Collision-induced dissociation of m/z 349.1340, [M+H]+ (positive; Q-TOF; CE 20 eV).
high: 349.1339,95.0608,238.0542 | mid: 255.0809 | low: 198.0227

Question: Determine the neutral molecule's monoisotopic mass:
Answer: 348.1256
Question: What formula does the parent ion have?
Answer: C16H21N4O3S+
Question: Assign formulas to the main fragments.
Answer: 255.0809 C11H15N2O3S+, 238.0542 C11H12NO3S+, 95.0608 C5H7N2+
Question: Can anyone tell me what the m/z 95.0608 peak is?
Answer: C5H7N2+
Question: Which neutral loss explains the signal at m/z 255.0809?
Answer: C5H6N2
Question: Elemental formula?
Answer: C16H20N4O3S
Question: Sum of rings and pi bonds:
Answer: 9
Question: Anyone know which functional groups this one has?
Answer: amide, sulfonamide, benzene ring, imidazole
Question: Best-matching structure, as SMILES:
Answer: c1cc(C)c(C(=O)NC(C)c2ncc[nH]2)cc1S(=O)(=O)NC1CC1
